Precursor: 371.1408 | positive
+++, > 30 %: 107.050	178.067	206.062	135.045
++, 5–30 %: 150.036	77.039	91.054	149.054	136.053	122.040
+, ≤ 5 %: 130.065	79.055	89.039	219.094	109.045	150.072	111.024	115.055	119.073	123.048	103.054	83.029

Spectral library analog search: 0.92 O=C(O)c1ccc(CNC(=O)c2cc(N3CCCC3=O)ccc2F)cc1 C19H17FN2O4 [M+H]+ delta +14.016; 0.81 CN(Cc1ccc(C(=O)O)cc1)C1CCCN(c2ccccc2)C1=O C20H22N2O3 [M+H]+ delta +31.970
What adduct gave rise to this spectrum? [M+H]+
Candidate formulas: C20H19FN2O4 (+1.7 ppm), C12H24Cl2F4N4 (+5.7 ppm), C11H18F4N8S (+6.5 ppm), C17H21ClF2N4O (-9.9 ppm); 106 CHNOPSFCl formulas within 10 ppm
What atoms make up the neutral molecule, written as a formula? C20H19FN2O4
Proposed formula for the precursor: C20H20FN2O4+
Groups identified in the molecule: carboxylic acid, amide, lactam, benzene ring, aryl fluoride
Structure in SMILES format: N(C)(Cc1ccc(C(=O)O)cc1)C(=O)c1cc(N2CCCC2=O)ccc1F
Instrument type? Bruker timsTOF Pro 2
CE: 60 eV
CCS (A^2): 187.2
